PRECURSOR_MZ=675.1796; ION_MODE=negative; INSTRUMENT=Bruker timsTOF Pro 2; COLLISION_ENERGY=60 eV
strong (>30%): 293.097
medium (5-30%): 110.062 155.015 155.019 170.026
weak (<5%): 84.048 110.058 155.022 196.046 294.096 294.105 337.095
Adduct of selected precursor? [2M-H]-
Monoisotopic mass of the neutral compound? 338.0936
Formula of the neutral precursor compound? C15H18N2O5S
Peak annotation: 293.097 C14H17N2O3S-, 170.026 C7H8NO2S-, 110.062 C6H8NO-
Candidate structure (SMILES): Cc1cc(S(=O)(=O)N2CC(N3CCCC3=O)C2)ccc1C(=O)O
